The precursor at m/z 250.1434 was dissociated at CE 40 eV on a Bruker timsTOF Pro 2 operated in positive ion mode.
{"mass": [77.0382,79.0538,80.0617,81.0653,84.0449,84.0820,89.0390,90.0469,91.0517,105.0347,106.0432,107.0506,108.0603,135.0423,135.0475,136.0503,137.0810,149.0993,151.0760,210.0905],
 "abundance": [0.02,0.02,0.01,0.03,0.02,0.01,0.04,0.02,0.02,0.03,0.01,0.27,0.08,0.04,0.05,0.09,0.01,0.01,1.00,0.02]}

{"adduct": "[M+H]+", "neutral_mass": "249.1365", "precursor_ion": "C14H20NO3+", "fragments": "151.0760 C9H11O2+; 107.0506 C7H7O+; 105.0347 C7H5O+; 89.0390 C7H5+", "diagnostic_ions": "107.0506 = hydroxybenzyl; 77.0382 = phenyl", "formula": "C14H19NO3", "rdbe": "6", "groups": "amide, methoxy, benzene ring", "smiles": "COc1ccc(CNC(=O)C2CCC2)cc1OC"}
